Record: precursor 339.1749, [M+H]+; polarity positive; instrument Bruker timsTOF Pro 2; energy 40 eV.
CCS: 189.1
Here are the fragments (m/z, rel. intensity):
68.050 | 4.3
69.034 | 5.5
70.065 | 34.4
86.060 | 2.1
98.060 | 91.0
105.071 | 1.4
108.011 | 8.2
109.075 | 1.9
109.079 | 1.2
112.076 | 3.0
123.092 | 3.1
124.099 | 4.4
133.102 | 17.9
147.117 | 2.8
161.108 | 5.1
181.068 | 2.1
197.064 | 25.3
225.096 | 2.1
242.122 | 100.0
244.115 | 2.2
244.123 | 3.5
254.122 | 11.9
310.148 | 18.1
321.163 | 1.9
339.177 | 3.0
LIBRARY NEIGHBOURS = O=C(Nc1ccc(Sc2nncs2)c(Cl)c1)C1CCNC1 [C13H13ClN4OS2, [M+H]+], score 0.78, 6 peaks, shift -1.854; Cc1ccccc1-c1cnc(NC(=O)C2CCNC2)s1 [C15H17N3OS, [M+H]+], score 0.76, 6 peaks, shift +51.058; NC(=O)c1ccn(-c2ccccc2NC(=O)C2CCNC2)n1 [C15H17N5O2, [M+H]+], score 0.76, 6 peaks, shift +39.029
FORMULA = C17H26N2O3S
FRAGMENTS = 310.148 C16H24NO3S+, 242.122 C12H20NO2S+, 197.064 C10H13O2S+, 98.060 C5H8NO+, 70.065 C4H8N+
SMILES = CC(C)(C)c1ccc(S(=O)(=O)CCNC(=O)C2CCNC2)cc1
